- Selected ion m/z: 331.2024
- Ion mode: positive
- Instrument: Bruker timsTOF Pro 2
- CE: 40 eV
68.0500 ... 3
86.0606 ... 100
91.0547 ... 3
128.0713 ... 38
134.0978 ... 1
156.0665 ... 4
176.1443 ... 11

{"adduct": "[M+H]+", "precursor_ion": "C19H27N2O3+", "formula": "C19H26N2O3", "smiles": "CC(=O)N1CC(O)CC1C(=O)N1CC(c2ccccc2)(C(C)C)C1"}
